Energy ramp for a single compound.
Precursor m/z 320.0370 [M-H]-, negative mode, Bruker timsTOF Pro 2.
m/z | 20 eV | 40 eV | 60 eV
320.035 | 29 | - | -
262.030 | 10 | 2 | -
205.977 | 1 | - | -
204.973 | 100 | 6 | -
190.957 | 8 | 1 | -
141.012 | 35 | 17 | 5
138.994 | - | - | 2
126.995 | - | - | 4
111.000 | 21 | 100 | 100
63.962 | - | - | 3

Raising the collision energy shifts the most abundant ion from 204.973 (C7H6ClO3S-) to 111.000 (C6H4Cl-).
- Elemental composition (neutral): C12H16ClNO5S
- Give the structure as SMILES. CCCN(CC(=O)O)S(=O)(=O)c1cc(Cl)ccc1OC
- Which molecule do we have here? 2-(N-propyl-5-chloro-2-methoxybenzenesulfonamido)acetic acid
